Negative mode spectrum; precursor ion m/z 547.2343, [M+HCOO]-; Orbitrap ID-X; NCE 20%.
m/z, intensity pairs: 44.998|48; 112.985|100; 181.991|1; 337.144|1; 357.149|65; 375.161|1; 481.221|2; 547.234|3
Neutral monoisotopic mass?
502.2367
Composition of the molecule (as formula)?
C28H35FO7
Predicted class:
Pregnane steroids
Annotated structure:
CC(=O)OCC(=O)C12OC3(CCCC3)OC1CC1C3CCC4=CC(=O)C=CC4(C)C3(F)C(O)CC12C
Substance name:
amcinonide
